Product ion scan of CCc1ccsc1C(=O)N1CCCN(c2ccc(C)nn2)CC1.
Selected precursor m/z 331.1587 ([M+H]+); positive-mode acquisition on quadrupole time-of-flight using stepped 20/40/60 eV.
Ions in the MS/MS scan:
```text
* 139.022;100 [C7H7OS+]
* 331.159;74 [C17H23N4OS+]
* 111.027;18 [C6H7S+]
* 97.011;8 [C5H5S+]
* 77.039;7
* 219.124;6 [C11H15N4O+]
* 141.019;5
* 121.011;3 [C7H5S+]
* 67.054;2 [C5H7+]
```
CCS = 171.8
